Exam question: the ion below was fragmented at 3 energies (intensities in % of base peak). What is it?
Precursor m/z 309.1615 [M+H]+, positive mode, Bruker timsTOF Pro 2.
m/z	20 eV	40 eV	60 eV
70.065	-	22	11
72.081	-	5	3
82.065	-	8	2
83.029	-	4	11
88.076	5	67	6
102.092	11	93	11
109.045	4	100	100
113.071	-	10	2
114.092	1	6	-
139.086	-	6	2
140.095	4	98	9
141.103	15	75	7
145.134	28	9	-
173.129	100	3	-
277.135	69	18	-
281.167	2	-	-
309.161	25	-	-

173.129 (C8H17N2O2+) is most intense at low collision energy but is overtaken by 109.045 (C7H6F+) at high collision energy.
- Write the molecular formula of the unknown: C16H21FN2O3
- What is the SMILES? COCCN1CCCN(C(=O)Cc2ccc(F)cc2)CC1=O
